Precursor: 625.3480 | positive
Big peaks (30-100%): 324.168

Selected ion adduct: [2M+Na]+
Molecular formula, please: C17H23N3O2
Determine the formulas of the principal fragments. 324.168 C17H23N3NaO2+
Annotation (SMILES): CC(C)c1cc(C(=O)N(C)C(C)c2cccc(O)c2)nn1C
Instrument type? Bruker timsTOF Pro 2
Which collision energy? 60 eV
CCS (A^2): 261.6
